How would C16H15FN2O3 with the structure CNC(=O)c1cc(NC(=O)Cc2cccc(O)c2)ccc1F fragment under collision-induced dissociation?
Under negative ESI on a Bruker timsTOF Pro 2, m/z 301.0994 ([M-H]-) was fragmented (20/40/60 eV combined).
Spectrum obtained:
> 30 %:
107.051 [C7H7O-]
5–30 %:
136.021 [C7H3FNO-] 193.042 [C9H6FN2O2-] 244.079 [C14H11FNO2-] 301.100 [C16H14FN2O3-]
≤ 5 %:
79.056 [C6H7-] 133.030 [C8H5O2-]
CCS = 162.4
